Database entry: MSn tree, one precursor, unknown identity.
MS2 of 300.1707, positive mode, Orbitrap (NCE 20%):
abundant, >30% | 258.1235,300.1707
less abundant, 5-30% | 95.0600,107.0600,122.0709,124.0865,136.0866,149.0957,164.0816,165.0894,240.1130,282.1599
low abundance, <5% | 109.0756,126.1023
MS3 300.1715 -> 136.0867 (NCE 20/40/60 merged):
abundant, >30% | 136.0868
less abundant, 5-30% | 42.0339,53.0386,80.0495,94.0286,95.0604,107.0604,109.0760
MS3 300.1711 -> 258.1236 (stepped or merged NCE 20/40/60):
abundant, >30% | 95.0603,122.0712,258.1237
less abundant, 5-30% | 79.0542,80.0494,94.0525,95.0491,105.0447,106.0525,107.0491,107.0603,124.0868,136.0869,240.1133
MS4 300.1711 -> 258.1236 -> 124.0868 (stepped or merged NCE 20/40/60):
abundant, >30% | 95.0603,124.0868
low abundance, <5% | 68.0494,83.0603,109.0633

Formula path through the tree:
C17H22N3O2+ -(C10H12O2)-> C7H10N3+
C17H22N3O2+ -(C3H6)-> C14H16N3O2+ -(C8H6O2)-> C6H10N3+
1. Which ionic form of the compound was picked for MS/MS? [M+H]+
2. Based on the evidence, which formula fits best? C17H21N3O2
3. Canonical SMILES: CC(C)c1ccccc1OCC(=O)N1CCc2[nH]ncc2C1
